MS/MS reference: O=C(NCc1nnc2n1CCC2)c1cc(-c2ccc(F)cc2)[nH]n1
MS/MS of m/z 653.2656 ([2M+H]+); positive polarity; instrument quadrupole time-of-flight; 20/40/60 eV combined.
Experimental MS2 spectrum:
122.0698:64 122.0732:44 139.0989:127 327.1368:999
CCS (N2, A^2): 256.8
